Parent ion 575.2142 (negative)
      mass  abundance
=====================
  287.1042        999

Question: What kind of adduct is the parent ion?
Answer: [2M-H]-
Question: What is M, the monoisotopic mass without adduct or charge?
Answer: 288.1110
Question: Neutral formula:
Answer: C15H16N2O4
Question: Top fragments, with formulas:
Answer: 287.1042 C15H15N2O4-
Question: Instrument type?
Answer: Bruker timsTOF Pro 2
Question: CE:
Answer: 20 eV
Question: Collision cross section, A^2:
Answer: 240.8
